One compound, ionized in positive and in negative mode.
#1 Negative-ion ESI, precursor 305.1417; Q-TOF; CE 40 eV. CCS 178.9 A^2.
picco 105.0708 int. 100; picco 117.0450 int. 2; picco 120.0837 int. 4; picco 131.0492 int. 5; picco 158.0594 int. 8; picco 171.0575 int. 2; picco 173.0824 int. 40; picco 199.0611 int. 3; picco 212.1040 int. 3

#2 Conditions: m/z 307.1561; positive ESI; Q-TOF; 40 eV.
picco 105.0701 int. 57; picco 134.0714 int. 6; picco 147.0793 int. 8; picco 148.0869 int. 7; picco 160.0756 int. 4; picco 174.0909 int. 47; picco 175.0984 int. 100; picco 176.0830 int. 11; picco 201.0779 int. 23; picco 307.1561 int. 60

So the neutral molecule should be 306.1490 from 305.1417 as [M-H]-, 306.1488 from 307.1561 as [M+H]+.
1. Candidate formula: C18H18N4O
2. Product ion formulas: from the [M+H]+ precursor, 201.0779 C10H9N4O+, 175.0984 C9H11N4+, 105.0701 C8H9+
3. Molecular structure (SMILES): c1(-c2nncn2C)cccc(NC(=O)Cc2ccccc2C)c1
4. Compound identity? N-[3-(4-methyl-4H-1,2,4-triazol-3-yl)phenyl]-2-(2-methylphenyl)acetamide
